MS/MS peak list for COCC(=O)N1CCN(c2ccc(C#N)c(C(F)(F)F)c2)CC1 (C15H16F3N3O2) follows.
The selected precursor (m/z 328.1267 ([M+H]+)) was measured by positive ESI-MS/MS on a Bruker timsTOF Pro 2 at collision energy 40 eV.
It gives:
strong (>30%): 197.033 213.064 225.064 253.083
medium (5-30%): 70.065 256.105 268.107 270.122
Collision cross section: 179.5
